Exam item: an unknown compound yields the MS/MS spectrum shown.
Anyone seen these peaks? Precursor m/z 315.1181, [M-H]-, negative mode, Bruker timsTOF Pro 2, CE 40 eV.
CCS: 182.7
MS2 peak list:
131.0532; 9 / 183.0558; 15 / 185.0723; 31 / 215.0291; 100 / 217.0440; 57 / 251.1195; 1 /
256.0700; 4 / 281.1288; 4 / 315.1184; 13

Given [M-H]-, one obtains M = 315.1181 + 1.0073 = 316.1254 Da.
How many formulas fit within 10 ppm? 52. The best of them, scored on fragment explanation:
C15H14F2N6 +1.8 ppm, 94%
C17H20N2O2S +2.6 ppm, 100%
C9H24N4O4S2 +4.7 ppm, 100%
C10H17FN8OS +7.5 ppm, 100%
Fragment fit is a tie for C17H20N2O2S and C9H24N4O4S2. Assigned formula C17H20N2O2S (+2.6 ppm, RDBE 9).
Interpreting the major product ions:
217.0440 C11H9N2OS-, loss of C6H10O
215.0291 C11H7N2OS-, loss of C6H12O
185.0723 C11H9N2O-, loss of C6H10OS
183.0558 C11H7N2O-, loss of C6H12OS
131.0532 C6H11OS-, loss of C11H8N2O
Q: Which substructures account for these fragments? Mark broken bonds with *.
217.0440 *Sc1nc(=O)c(C)c(-c2ccccc2)[nH]1
215.0291 *Sc1nc(=O)c(C)c(-c2ccccc2)[nH]1
185.0723 *c1nc(=O)c(C)c(-c2ccccc2)[nH]1
183.0558 *c1nc(=O)c(C)c(-c2ccccc2)[nH]1
Note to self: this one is Cc1c(-c2ccccc2)[nH]c(SCC2CCCCO2)nc1=O, C17H20N2O2S.
